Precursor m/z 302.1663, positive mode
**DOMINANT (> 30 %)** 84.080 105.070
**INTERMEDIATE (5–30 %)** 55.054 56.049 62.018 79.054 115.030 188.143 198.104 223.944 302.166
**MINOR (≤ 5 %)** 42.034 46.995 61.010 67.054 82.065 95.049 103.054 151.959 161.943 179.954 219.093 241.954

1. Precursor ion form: [M+H]+
2. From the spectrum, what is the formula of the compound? C17H20FN3O
3. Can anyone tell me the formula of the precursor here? C17H21FN3O+
4. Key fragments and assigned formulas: 198.104 C9H13FN3O+; 188.143 C13H18N+; 115.030 C4H4FN2O+; 105.070 C8H9+; 84.080 C5H10N+; 79.054 C6H7+; 56.049 C3H6N+; 55.054 C4H7+
5. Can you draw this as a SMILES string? CC(c1ccccc1)N1CCC(Oc2ncc(F)cn2)CC1
6. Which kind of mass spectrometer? Orbitrap ID-X
7. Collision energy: NCE 20/30/60 merged
